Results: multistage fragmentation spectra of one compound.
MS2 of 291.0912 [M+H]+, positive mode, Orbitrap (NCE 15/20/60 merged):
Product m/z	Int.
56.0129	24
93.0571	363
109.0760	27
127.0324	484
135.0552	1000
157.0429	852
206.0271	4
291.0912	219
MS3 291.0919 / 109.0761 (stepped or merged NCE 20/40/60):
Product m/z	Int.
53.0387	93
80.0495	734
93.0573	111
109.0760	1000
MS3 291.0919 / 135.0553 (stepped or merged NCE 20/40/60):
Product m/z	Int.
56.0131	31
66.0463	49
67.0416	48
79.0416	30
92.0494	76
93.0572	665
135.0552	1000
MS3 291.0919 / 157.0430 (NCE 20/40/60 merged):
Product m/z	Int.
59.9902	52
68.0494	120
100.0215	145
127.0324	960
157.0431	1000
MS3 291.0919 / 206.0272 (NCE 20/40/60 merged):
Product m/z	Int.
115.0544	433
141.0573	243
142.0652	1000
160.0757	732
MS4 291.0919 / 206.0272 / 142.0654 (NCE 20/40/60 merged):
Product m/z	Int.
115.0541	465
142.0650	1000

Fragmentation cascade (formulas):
C13H15N4O2S+, minus C7H6N2O2S gives C6H9N2+
C13H15N4O2S+, minus C6H8N2OS gives C7H7N2O+
C13H15N4O2S+, minus C7H6N2O gives C6H9N2OS+
- From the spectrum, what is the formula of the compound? C13H14N4O2S
- Enter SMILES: O=C(NCc1cccnc1)Nc1nc2c(s1)COCC2
